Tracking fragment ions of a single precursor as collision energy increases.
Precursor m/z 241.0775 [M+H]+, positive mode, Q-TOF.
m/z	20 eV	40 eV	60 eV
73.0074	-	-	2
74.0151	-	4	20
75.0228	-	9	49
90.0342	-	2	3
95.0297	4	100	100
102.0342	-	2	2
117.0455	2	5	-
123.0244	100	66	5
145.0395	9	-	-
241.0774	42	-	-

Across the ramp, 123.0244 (C7H4FO+) is the base peak at the low end and 95.0297 (C6H4F+) at the high end.
fragments	123.0244 C7H4FO+; 95.0297 C6H4F+; 75.0228 C6H3+; 74.0151 C6H2+
formula	C14H9FN2O
smiles	N#Cc1cccc(NC(=O)c2cccc(F)c2)c1
